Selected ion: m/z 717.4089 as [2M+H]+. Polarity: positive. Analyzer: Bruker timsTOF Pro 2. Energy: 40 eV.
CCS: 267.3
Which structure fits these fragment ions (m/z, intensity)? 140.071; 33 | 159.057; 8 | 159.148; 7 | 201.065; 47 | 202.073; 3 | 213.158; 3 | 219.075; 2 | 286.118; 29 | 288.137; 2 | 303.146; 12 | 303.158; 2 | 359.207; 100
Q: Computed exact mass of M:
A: 358.2005
Q: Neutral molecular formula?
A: C19H26N4O3
Q: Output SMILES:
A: CCN(CC(=O)NC(C)(C)C)C(=O)CCn1ncc(=O)c2ccccc21
